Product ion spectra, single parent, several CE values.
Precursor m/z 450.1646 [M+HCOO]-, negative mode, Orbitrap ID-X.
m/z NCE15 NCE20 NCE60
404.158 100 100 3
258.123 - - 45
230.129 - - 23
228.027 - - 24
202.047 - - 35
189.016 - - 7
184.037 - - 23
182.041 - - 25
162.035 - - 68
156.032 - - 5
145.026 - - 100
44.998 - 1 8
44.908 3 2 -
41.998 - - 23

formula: C21H22F3N3O2
smiles: O=C(CNC(=O)c1cccc(C(F)(F)F)c1)NC1CCN(Cc2ccccc2)C1
